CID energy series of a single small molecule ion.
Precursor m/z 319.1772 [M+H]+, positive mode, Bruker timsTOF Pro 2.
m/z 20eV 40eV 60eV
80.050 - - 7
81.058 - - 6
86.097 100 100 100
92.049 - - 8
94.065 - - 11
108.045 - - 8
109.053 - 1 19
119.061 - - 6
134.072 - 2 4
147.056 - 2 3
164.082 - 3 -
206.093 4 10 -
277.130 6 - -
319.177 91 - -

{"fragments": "206.093 C10H12N3O2+, 94.065 C6H8N+, 86.097 C5H12N+", "formula": "C16H22N4O3", "smiles": "Cc1nc(COc2ccc(NC(=O)CN(C)C(C)C)cc2)no1"}
